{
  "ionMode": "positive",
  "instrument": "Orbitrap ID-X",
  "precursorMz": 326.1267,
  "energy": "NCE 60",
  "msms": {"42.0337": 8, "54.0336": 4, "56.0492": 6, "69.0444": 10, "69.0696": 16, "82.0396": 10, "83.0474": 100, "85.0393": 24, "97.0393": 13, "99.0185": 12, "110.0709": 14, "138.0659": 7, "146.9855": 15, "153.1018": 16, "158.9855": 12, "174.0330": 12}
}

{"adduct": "[M+H]+", "neutral_mass": "325.1209", "fragments": "153.1018 C8H13N2O+, 83.0474 C3H5N3+, 69.0696 C5H9+", "formula": "C13H19N5O3S", "groups": "sulfonamide, pyrazole", "smiles": "CCn1nccc1NS(=O)(=O)c1cnn2c1OCC(C)(C)C2"}
